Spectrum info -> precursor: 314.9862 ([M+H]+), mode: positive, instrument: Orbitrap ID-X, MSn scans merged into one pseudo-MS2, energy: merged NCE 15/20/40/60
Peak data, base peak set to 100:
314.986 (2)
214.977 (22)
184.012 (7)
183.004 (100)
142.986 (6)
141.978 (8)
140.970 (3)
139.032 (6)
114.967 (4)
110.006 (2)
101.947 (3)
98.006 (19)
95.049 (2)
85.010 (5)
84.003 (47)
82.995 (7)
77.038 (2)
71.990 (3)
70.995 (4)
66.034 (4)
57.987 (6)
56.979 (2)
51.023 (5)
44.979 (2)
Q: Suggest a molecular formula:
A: C10H10N4S4
Q: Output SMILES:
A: Cc1nnc(SCC#CCSc2nnc(C)s2)s1
Q: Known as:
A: 2-methyl-5-({4-[(5-methyl-1,3,4-thiadiazol-2-yl)sulfanyl]-2-butynyl}sulfanyl)-1,3,4-thiadiazole
